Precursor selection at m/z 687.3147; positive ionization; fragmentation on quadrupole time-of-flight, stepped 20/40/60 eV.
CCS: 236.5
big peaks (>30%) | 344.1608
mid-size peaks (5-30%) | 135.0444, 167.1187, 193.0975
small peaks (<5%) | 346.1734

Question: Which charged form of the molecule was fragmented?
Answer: [2M+H]+
Question: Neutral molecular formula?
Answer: C18H21N3O4
Question: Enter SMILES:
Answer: Cn1ccnc1C1OCCCC1C(=O)NCc1ccc2c(c1)OCO2
